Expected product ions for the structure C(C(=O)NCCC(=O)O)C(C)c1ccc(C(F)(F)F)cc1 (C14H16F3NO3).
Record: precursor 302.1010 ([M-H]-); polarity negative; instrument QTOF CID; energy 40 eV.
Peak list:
MAJOR, > 30 %: 88.0410 [C3H6NO2-],167.0675 [C10H9F2-],230.0822 | MODERATE, 5–30 %: 145.0264 [C7H4F3-],198.0288,210.0720,213.0535 [C11H8F3O-] | MINOR, ≤ 5 %: 167.0727
CCS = 171.2
